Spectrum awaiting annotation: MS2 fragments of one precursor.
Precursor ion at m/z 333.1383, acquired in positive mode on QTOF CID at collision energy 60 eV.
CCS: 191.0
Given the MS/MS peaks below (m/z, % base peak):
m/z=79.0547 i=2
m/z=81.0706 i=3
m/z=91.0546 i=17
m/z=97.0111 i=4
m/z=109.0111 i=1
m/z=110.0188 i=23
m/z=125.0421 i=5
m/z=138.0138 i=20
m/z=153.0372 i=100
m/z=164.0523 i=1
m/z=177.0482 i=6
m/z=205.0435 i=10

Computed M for [M+H]+: 333.1383 - 1.0073 = 332.1310
Elemental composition C16H20N4O2S (+1.0 ppm, RDBE 9), picked from 64 formulas within 10 ppm.
Proposed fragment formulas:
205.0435 C10H9N2OS+, loss of C6H12N2O
153.0372 C8H9OS+, loss of C8H12N4O
125.0421 C7H9S+, loss of C9H12N4O2
110.0188 C6H6S+, loss of C10H15N4O2
97.0111 C5H5S+, loss of C11H16N4O2
Fragment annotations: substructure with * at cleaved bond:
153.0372 *C(=O)c1cc(C)c(CC)s1
125.0421 *c1cc(C)c(CC)s1
97.0111 *c1cc(C)c(*)s1
Hit: N-{1-[(cyclopropylcarbamoyl)methyl]-1H-pyrazol-4-yl}-5-ethyl-4-methylthiophene-2-carboxamide, C16H20N4O2S, c1(C)cc(C(=O)Nc2cnn(CC(=O)NC3CC3)c2)sc1CC
